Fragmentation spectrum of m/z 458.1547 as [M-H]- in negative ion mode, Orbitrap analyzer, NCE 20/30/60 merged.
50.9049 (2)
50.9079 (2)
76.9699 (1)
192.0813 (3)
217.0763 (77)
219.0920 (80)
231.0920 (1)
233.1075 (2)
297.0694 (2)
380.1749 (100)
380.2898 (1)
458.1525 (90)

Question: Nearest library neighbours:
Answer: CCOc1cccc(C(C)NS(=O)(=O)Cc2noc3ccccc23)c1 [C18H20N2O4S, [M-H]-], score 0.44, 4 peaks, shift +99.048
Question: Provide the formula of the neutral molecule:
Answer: C26H25N3O3S
Question: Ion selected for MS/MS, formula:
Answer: C26H24N3O3S-
Question: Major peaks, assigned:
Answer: 219.0920 C15H11N2-, 217.0763 C15H9N2-
Question: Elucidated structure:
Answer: CCC(NC(=O)c1c(NS(C)(=O)=O)c(-c2ccccc2)nc2ccccc12)c1ccccc1
Question: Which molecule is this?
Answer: Pavinetant
